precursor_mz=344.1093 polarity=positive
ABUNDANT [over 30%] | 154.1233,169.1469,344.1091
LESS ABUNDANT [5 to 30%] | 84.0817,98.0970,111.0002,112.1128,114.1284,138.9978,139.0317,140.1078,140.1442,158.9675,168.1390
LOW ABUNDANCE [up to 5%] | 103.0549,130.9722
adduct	[M+H]+
formula	C16H22ClNO3S
fragments	169.1469 C10H19NO+; 154.1233 C9H16NO+; 114.1284 C7H16N+; 112.1128 C7H14N+; 98.0970 C6H12N+
smiles	CC1CC(C)CN(C(=O)C(C)S(=O)(=O)c2ccccc2Cl)C1
instrument	Bruker timsTOF Pro 2
collision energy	20/40/60 eV combined
ccs	170.9
